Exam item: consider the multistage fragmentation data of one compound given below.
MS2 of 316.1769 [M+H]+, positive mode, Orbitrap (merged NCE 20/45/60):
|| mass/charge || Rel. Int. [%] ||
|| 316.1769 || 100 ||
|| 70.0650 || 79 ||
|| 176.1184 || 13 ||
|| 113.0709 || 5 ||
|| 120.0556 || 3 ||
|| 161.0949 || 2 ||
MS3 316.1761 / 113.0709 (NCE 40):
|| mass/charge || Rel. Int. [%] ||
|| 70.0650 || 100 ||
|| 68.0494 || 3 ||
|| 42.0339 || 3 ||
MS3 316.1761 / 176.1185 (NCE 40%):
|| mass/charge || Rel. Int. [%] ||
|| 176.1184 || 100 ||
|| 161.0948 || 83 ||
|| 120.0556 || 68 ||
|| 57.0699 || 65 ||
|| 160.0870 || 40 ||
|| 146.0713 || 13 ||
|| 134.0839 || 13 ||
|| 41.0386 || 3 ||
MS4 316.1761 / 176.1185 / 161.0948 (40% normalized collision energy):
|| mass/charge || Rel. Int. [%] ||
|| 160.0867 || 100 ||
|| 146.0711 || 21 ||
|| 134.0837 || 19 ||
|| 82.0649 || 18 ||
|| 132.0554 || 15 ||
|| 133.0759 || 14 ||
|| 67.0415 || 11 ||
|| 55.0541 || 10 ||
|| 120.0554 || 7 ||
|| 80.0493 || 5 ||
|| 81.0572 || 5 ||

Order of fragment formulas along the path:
C16H22N5O2+, minus C11H13N3O gives C5H9N2O+
C16H22N5O2+, minus C6H8N2O2 gives C10H14N3+, minus CH3 gives C9H11N3+
Q: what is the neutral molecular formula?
C16H21N5O2
In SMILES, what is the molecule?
CC(C)(C)c1cn2nc(C(=O)N3CCCC3C(N)=O)ccc2n1
